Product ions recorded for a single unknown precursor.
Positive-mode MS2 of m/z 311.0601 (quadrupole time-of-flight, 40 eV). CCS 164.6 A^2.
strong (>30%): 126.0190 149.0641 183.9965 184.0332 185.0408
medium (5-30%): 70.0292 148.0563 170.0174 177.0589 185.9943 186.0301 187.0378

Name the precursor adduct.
[M+H]+
Composition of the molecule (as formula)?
C14H12ClFN2O3
Groups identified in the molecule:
amide; methoxy; benzene ring; aryl fluoride; aryl chloride
Structure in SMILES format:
Fc1cc(Cl)cc2c1N(C(=O)c1cc(OC)no1)CCC2
